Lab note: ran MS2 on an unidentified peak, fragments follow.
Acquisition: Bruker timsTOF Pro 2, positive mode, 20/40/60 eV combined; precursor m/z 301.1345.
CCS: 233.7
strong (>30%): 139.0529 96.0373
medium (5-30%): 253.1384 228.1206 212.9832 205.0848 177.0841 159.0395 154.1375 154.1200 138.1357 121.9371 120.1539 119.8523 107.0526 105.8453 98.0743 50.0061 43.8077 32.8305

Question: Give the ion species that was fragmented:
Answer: [M+H]+
Question: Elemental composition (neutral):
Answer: C17H17FN2O2
Question: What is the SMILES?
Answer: COc1ccc(CN2CCNC(=O)c3ccccc32)cc1F
